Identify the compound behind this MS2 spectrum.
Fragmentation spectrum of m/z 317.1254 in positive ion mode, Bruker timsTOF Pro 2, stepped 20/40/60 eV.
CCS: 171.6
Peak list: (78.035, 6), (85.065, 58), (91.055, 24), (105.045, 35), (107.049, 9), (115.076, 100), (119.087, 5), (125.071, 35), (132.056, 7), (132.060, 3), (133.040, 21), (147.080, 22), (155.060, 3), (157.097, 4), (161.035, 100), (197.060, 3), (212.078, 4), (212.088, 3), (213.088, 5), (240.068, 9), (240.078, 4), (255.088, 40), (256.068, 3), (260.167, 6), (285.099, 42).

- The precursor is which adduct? [M+H]+
- Parent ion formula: C15H17N4O4+
- Which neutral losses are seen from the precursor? CH4O (methanol) to 285.099
- What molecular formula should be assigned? C15H16N4O4
- Degree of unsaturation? 10
- Which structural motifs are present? methoxy, benzene ring, imidazole
- Annotation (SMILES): COC1(c2noc(-c3cccc4[nH]c(=O)[nH]c34)n2)CCOCC1
